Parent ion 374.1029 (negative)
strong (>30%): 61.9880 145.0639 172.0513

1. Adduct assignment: [M+Cl]-
2. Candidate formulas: C17H17N5O3 (+1.1 ppm), C11H23Cl2N7O (-1.8 ppm), C16H22ClN3O3 (-4.3 ppm), C13H25NO7S (-4.9 ppm); 24 CHNOPSFCl formulas within 5 ppm
3. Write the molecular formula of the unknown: C17H17N5O3
4. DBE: 12
5. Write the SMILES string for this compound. COc1cccc(C(=O)Nc2ccc(C)c(-n3cnnn3)c2)c1OC
6. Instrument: Orbitrap ID-X
7. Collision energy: NCE 60
